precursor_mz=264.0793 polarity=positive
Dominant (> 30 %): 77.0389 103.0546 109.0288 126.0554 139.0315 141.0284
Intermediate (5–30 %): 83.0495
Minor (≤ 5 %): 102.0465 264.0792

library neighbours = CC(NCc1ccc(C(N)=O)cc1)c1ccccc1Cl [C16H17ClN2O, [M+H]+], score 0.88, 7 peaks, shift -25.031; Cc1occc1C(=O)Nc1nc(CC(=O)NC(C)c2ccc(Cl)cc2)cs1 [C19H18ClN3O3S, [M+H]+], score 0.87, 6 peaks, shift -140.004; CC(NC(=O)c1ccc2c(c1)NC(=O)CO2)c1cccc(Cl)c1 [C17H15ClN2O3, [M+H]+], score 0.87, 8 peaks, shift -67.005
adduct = [M+H]+
formula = C14H14ClNO2
diagnostic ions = 77.0389 = phenyl
name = N-[1-(3-chlorophenyl)ethyl]-2-methylfuran-3-carboxamide
smiles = Cc1occc1C(=O)NC(C)c1cccc(Cl)c1
instrument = Bruker timsTOF Pro 2
collision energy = stepped 20/40/60 eV
ccs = 159.4
